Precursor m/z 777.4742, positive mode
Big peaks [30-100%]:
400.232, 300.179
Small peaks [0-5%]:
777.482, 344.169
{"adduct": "[2M+Na]+", "neutral_mass": "377.2427", "formula": "C19H31N5O3", "smiles": "CN(C)c1ccc(CNC(=O)N2CCCC(NC(=O)OC(C)(C)C)C2)cn1", "instrument": "Bruker timsTOF Pro 2", "collision_energy": "20/40/60 eV combined", "ccs": "276.6"}
